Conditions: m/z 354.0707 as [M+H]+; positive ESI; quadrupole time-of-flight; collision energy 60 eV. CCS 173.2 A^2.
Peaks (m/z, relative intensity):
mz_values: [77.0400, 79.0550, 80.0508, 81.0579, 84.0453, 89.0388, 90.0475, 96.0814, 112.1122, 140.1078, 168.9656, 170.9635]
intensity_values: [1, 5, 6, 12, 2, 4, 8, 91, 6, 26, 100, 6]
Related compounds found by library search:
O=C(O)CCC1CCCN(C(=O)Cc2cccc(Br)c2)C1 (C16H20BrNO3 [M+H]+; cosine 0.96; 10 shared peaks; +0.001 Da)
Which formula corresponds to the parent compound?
C16H20BrNO3
Top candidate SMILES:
O=C(O)CCC1CCCN(C(=O)Cc2ccc(Br)cc2)C1
